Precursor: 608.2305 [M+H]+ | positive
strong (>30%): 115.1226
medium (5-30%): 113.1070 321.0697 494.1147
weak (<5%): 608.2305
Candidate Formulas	C32H32F3N5O2S (+0.6 ppm), C27H40Cl2F5NO4 (-3.7 ppm), C24H45Cl2F5NO2PS (+4.3 ppm), C24H44Cl2FN3O7S (-4.7 ppm); 314 CHNOPSFCl formulas within 5 ppm
Formula	C32H32F3N5O2S
Fragments	494.1147 C26H19F3N3O2S+; 115.1226 C6H15N2+; 113.1070 C6H13N2+
Class	Anilides
Groups	amide; tertiary amine; benzene ring; pyridine; piperazine; thiophene; trifluoromethyl
Smiles	CCN1CCN(Cc2ccc(NC(=O)c3ccc(C)c(NC(=O)c4cncc(-c5cccs5)c4)c3)cc2C(F)(F)F)CC1
Name	ALW-II-41-27
Instrument	Orbitrap ID-X
Collision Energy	NCE 20%
